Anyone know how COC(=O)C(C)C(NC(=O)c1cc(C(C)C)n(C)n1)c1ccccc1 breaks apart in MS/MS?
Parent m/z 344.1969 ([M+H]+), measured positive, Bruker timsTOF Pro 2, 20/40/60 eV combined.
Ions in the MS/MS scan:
m/z 77.039 (I=8) [C6H5+]
m/z 91.055 (I=13) [C7H7+]
m/z 93.070 (I=2) [C7H9+]
m/z 105.034 (I=3)
m/z 108.069 (I=3) [C6H8N2+]
m/z 115.055 (I=3) [C9H7+]
m/z 117.071 (I=6) [C9H9+]
m/z 121.066 (I=100)
m/z 136.064 (I=5) [C7H8N2O+]
m/z 145.066 (I=3) [C10H9O+]
m/z 151.087 (I=97) [C8H11N2O+]
m/z 168.114 (I=29) [C8H14N3O+]
m/z 177.092 (I=2) [C11H13O2+]
m/z 256.145 (I=16) [C15H18N3O+]
m/z 312.171 (I=4) [C18H22N3O2+]
m/z 344.197 (I=3) [C19H26N3O3+]
CCS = 186.2
